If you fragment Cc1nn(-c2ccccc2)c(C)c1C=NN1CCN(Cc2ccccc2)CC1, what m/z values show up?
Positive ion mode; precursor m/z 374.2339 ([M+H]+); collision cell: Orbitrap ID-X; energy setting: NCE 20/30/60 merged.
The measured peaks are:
72.081 <17>
91.054 <68>
105.070 <24>
132.081 <27>
134.097 <24>
146.097 <10>
160.100 <5>
175.123 <100>
176.131 <7>
177.139 <13>
185.108 <20>
374.234 <18>
